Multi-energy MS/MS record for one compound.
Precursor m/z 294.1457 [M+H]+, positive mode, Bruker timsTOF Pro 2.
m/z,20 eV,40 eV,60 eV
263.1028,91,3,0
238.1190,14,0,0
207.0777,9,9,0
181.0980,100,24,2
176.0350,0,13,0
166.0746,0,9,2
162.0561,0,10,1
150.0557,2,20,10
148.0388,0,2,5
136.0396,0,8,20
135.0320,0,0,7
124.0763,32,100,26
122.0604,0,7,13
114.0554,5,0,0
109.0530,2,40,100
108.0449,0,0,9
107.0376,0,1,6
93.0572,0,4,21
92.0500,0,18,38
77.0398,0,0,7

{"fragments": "263.1028 C13H15N2O4+; 238.1190 C11H16N3O3+; 181.0980 C9H13N2O2+; 176.0350 C9H6NO3+; 162.0561 C9H8NO2+; 150.0557 C8H8NO2+; 124.0763 C7H10NO+; 122.0604 C7H8NO+", "formula": "C14H19N3O4", "name": "4-methoxy-N-methyl-3-(2-propanamidoacetamido)benzamide", "smiles": "CCC(=O)NCC(=O)Nc1cc(C(=O)NC)ccc1OC"}
